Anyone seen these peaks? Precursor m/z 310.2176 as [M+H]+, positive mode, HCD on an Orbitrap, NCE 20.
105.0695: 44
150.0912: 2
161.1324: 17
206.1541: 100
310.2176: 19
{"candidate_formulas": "C18H28FNO2 (-0.3 ppm), C11H28FN7S (-2.5 ppm), C21H27NO (+3.4 ppm), C15H29F2NO3 (-4.0 ppm); 6 CHNOPSFCl formulas within 5 ppm", "formula": "C21H27NO", "rdbe": "9", "smiles": "CC(C)Cc1ccc(C(C)C(=O)NC(C)c2ccccc2)cc1"}
